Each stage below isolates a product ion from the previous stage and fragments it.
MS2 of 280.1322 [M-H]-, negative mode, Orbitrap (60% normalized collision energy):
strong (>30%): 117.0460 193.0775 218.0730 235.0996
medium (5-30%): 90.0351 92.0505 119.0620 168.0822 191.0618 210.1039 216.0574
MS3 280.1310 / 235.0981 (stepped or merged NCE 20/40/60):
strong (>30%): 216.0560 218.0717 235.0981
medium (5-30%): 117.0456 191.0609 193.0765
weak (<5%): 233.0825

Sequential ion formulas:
C14H14N7-, minus H3N3 gives C14H11N4-
Q: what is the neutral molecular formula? C14H15N7
Predicted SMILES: c1(C(=N)N)ccc(N=NNc2ccc(C(=N)N)cc2)cc1
Identify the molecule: Diminazene
